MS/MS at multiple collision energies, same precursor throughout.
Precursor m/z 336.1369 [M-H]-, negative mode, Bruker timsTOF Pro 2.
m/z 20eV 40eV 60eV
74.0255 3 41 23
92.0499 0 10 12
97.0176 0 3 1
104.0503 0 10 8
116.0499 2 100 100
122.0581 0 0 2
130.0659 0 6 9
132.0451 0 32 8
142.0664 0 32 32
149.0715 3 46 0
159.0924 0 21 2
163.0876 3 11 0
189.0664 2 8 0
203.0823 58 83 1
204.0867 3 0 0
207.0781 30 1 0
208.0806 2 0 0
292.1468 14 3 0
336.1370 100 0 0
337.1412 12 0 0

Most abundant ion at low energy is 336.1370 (C19H18N3O3-); at high energy it is 116.0499 (C8H6N-).
FORMULA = C19H19N3O3
SMILES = O=C(CCc1ccccn1)NC(Cc1c[nH]c2ccccc12)C(=O)O
NAME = 3-(1H-indol-3-yl)-2-[3-(pyridin-2-yl)propanamido]propanoic acid
